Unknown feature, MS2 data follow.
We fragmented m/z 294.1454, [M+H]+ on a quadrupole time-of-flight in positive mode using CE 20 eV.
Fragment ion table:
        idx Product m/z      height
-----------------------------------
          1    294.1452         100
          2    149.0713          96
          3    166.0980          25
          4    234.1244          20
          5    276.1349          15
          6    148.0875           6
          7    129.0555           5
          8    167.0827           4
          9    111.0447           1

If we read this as [M+H]+, the neutral should be 294.1454 - 1.0073 = 293.1381 Da.
Neutral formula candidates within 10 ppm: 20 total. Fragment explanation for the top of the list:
C14H19N3O4 +1.9 ppm, 100%
C12H24NO5P -3.7 ppm, 100%
C13H24ClNO4 -4.3 ppm, 99%
C12H16FN7O -6.5 ppm, 98%
C13H22F2NO2P +8.5 ppm, 95%
Tied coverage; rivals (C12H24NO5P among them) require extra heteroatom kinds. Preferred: C14H19N3O4, +1.9 ppm, RDBE 7.
Assign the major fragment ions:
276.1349 C14H18N3O3+, loss of water (H2O)
234.1244 C12H16N3O2+, loss of acetic acid (C2H4O2)
166.0980 C8H12N3O+, loss of C6H8O3
149.0713 C8H9N2O+, loss of C6H11NO3
148.0875 C8H10N3+, loss of C6H10O4
129.0555 C6H9O3+, loss of C8H11N3O
Structural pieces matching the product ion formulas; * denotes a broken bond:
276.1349 *C(=O)CC1(NC(=O)c2cc(C3CC3)n(C)n2)CCOC1
234.1244 *C1(NC(=O)c2cc(C3CC3)n(C)n2)CCOC1
166.0980 *NC(=O)c1cc(C2CC2)n(C)n1
149.0713 *C(=O)c1cc(C2CC2)n(C)n1
The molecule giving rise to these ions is O1CCC(CC(=O)O)(NC(=O)c2cc(C3CC3)n(C)n2)C1 (C14H19N3O4).
